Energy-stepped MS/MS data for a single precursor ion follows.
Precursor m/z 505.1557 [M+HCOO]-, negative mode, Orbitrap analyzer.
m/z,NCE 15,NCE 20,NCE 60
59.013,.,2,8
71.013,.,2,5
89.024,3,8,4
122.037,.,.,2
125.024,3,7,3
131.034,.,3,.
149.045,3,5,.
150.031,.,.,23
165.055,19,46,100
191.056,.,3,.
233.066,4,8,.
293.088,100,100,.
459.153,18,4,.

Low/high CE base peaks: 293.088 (C11H17O9-) / 165.055 (C9H9O3-).
Annotate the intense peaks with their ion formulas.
459.153 C20H27O12-; 293.088 C11H17O9-; 165.055 C9H9O3-; 150.031 C8H6O3-
What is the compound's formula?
C20H28O12
Metabolite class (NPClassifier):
Polyketides / Phloroglucinols / Acyl phloroglucinols
Proposed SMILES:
COc1ccc(C(C)=O)c(OC2OC(COC3OCC(O)(CO)C3O)C(O)C(O)C2O)c1
Assigned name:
Apiopaeonoside
